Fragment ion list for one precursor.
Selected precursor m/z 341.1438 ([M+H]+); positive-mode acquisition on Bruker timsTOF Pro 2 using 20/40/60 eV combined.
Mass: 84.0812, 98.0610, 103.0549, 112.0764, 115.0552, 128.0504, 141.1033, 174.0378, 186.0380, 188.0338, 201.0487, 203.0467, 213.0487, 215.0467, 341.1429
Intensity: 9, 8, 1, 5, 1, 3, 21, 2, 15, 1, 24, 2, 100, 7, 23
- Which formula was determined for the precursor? C18H21N4OS+
- Main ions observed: 213.0487 C12H9N2S+, 201.0487 C11H9N2S+, 141.1033 C7H13N2O+, 112.0764 C6H10NO+, 98.0610 C5H8NO+, 84.0812 C5H10N+
- m/z 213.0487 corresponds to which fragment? C12H9N2S+
- Product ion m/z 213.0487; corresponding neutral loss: C6H12N2O
- Molecular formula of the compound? C18H20N4OS
- Structure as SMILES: NC(=O)C1CCCN(Cc2c(-c3ccccc3)nc3sccn23)C1
